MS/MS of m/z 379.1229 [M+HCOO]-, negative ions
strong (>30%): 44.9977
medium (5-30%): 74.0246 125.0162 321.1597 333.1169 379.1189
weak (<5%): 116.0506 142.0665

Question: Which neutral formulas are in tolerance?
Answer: C18H20ClFN2O (-0.4 ppm), C11H22N6O2S2 (+0.4 ppm), C14H21F2N2O3P (-3.3 ppm); 30 CHNOPSFCl formulas within 5 ppm
Question: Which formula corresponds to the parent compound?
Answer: C18H20ClFN2O
Question: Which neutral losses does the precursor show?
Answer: CH2O2 (formic acid from the adduct) to 333.1169
Question: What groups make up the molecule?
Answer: amide; tertiary amine; benzene ring; aryl fluoride; aryl chloride
Question: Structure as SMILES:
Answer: c1cc(CC(=O)NCC(c2ccc(F)cc2)N(C)C)ccc1Cl
Question: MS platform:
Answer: Orbitrap ID-X, MSn scans merged into one pseudo-MS2
Question: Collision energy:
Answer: NCE 15/20/40/60 merged
